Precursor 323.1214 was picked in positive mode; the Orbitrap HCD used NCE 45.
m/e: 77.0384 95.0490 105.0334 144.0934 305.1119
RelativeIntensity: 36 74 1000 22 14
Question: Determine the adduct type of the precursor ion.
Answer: [M+H]+
Question: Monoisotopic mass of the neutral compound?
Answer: 322.1140
Question: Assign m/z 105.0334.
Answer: C7H5O+
Question: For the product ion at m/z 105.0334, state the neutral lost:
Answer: C12H14N2S
Question: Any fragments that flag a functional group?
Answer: 105.0334 = benzoyl; 77.0384 = phenyl
Question: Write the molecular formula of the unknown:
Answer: C19H18N2OS
Question: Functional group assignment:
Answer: amide, benzene ring, thiazole
Question: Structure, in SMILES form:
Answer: Cc1cc(C)c(-c2csc(NC(=O)c3ccccc3)n2)c(C)c1
Question: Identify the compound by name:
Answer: INH6
